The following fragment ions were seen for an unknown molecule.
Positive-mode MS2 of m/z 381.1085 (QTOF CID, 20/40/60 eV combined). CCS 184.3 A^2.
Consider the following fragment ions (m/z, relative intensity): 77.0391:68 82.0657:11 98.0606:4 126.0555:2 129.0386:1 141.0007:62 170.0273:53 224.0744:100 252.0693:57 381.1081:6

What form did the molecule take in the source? [M+H]+
Q: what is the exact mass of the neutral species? 380.1006
Neutral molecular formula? C18H18F2N2O3S
What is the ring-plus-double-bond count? 10
Substructures: amide, sulfonamide, benzene ring, piperidine, aryl fluoride
Structure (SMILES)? O=C(Nc1ccc(F)c(F)c1)C1CCN(S(=O)(=O)c2ccccc2)CC1
